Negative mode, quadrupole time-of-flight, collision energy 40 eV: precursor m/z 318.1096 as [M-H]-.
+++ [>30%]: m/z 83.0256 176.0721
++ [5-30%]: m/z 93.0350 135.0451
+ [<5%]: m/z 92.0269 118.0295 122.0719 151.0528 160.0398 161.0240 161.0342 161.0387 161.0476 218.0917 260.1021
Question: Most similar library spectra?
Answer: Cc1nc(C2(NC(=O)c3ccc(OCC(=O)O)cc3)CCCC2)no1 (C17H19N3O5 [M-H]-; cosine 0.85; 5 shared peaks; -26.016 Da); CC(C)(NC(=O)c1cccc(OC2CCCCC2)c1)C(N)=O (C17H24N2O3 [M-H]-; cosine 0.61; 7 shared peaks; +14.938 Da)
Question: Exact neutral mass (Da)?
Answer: 319.1168
Question: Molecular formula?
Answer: C15H17N3O5
Question: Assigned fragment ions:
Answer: 176.0721 C10H10NO2-; 135.0451 C8H7O2-; 118.0295 C7H4NO-; 93.0350 C6H5O-; 83.0256 C3H3N2O-
Question: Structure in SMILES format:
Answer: Cc1nc(C(C)(C)NC(=O)c2cccc(OCC(=O)O)c2)no1
